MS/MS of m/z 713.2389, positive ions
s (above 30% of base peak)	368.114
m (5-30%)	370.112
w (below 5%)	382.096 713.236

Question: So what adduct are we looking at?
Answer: [2M+Na]+
Question: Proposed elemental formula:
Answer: C18H20ClN3O2
Question: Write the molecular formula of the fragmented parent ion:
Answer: C36H40Cl2N6NaO4+
Question: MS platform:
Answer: Bruker timsTOF Pro 2
Question: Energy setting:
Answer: 20/40/60 eV combined
Question: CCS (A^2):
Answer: 269.1
